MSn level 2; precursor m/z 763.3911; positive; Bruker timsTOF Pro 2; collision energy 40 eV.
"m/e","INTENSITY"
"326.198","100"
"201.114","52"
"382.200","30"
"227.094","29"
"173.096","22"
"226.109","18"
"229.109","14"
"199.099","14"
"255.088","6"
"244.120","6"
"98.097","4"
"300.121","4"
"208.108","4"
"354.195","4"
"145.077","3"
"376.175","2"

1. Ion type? [2M+H]+
2. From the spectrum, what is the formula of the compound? C19H23N7O2
3. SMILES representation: Cc1ccc(-c2nnn(Cc3nc(CC(=O)NC4CCCCC4)no3)n2)cc1
